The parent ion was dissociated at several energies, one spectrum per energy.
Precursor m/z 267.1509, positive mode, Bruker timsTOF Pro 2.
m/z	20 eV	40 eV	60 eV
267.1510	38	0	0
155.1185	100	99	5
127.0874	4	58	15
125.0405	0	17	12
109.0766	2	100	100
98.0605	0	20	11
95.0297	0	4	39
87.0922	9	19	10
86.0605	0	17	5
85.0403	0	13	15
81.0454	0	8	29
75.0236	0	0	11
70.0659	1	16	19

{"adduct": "[M+H]+", "fragments": "155.1185 C8H15N2O+; 127.0874 C6H11N2O+; 125.0405 C7H6FO+; 98.0605 C5H8NO+; 95.0297 C6H4F+; 87.0922 C4H11N2+; 86.0605 C4H8NO+; 85.0403 C3H5N2O+", "formula": "C14H19FN2O2", "smiles": "NC1CCN(C(=O)CCCOc2ccc(F)cc2)C1"}
